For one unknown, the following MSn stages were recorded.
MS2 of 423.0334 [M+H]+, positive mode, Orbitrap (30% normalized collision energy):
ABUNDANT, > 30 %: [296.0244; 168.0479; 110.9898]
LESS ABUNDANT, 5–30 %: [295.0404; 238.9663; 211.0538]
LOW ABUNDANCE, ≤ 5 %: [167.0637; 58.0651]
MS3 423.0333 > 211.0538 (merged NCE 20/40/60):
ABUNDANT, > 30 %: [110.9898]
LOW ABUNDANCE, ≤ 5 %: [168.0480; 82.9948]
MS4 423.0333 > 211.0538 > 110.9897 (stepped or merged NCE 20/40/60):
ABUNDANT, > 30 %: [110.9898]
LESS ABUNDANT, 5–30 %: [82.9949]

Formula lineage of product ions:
C19H17Cl2N2O3S+ -(C10H6Cl2O)-> C9H11N2O2S+ -(C4H8N2O)-> C5H3OS+
Formula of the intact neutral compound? C19H16Cl2N2O3S. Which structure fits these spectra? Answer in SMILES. O=C(NCCCNC(=O)c1cccs1)c1ccc(-c2ccc(Cl)c(Cl)c2)o1. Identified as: 5-(3,4-dichlorophenyl)-N-{3-[(thiophen-2-ylcarbonyl)amino]propyl}furan-2-carboxamide.
